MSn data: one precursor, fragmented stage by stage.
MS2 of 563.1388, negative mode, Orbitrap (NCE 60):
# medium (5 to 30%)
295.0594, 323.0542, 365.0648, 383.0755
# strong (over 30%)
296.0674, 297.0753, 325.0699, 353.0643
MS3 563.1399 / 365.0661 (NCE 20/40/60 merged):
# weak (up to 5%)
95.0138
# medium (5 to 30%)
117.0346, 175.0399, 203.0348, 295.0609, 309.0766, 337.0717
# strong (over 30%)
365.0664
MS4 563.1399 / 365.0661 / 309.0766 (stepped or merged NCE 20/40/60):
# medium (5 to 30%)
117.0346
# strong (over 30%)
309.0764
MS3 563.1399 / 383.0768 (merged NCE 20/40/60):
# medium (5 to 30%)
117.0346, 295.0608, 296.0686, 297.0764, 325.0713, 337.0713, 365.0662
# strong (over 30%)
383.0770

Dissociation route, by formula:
C26H27O14-, minus C6H14O7 gives C20H13O7-, minus C2O2 gives C18H13O5-
C26H27O14-, minus C6H12O6 gives C20H15O8-
Q: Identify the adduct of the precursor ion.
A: [M-H]-
Q: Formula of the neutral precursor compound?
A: C26H28O14
Q: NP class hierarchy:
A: Shikimates and Phenylpropanoids / Flavonoids / Flavones
Q: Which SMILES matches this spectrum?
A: Oc1ccc(-c2cc(=O)c3c(O)c(C4OCC(O)C(O)C4O)c(O)c(C4OC(CO)C(O)C(O)C4O)c3o2)cc1
Q: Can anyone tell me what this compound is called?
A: Corymboside
